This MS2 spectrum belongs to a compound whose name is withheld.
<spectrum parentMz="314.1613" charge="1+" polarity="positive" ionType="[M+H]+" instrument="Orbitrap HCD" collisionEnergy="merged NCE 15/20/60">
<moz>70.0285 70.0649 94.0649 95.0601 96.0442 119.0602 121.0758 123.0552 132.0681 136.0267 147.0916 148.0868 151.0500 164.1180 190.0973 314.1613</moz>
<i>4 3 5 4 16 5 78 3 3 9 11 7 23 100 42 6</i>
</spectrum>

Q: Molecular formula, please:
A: C16H19N5O2
Q: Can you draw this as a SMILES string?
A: c1ccnc(OC)c1NC(=O)N1CCN(c2ccccn2)CC1
